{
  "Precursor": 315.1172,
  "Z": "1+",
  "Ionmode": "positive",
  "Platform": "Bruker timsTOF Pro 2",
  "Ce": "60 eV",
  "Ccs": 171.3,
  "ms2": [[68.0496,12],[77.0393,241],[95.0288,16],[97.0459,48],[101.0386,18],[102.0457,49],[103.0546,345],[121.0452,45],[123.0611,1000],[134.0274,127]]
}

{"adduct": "[M+H]+", "formula": "C14H19FN2O3S", "smiles": "Cc1ccc(CNC(=O)CCN2CCCS2(=O)=O)cc1F", "name": "3-(1,1-dioxo-1lambda6,2-thiazolidin-2-yl)-N-[(3-fluoro-4-methylphenyl)methyl]propanamide"}
